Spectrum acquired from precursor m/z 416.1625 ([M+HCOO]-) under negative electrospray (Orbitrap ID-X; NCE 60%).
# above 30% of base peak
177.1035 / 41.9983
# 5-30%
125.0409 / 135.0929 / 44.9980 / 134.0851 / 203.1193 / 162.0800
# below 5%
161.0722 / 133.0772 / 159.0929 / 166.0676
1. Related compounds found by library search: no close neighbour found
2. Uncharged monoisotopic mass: 371.1645
3. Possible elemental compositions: C20H22FN3O3 (-0.6 ppm), C11H24F2N7O3P (-0.9 ppm), C23H21N3O2 (+2.5 ppm); 37 CHNOPSFCl formulas within 5 ppm
4. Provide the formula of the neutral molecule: C20H22FN3O3
5. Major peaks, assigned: 203.1193 C12H15N2O-; 177.1035 C10H13N2O-; 162.0800 C9H10N2O-; 135.0929 C8H11N2-; 134.0851 C8H10N2-; 125.0409 C7H6FO-; 41.9983 CNO-
6. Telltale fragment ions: 41.9983 = cyanate
7. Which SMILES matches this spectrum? c1(NC(C)=O)c(C)cc(NC(=O)NC2COc3ccc(F)cc3C2)cc1C
